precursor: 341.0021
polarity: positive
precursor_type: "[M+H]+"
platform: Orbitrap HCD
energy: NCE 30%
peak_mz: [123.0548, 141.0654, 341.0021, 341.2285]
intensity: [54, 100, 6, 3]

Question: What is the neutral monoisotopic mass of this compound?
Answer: 339.9952
Question: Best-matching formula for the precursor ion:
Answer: C13H11Cl2N4OS+
Question: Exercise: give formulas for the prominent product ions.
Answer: 123.0548 C6H7N2O+
Question: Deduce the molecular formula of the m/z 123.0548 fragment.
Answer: C6H7N2O+
Question: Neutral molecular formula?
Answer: C13H10Cl2N4OS
Question: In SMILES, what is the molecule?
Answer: O=C(Nc1nc2c(Cl)c(Cl)ccc2s1)c1cc(C)n(C)n1
